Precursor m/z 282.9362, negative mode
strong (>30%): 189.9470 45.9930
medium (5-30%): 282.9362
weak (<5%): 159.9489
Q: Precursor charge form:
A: [M-H]-
Q: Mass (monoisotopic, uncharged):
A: 283.9425
Q: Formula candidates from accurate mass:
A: C8HClF4N2OS (+0.2 ppm), C6H4Cl2FN4O2P (+0.6 ppm), C10H5Cl2F3S (-2.2 ppm), C7H6Cl2N2O4S (+3.3 ppm), C5H8Cl2F2N2OS2 (+4.1 ppm); 16 CHNOPSFCl formulas within 5 ppm
Q: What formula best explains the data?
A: C7H6Cl2N2O4S
Q: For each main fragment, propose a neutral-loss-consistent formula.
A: 189.9470 C6H2Cl2NO2-; 45.9930 NO2-
Q: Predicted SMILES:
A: CNS(=O)(=O)c1c(Cl)cc(Cl)cc1[N+](=O)[O-]
Q: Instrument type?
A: Orbitrap ID-X
Q: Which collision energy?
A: NCE 15
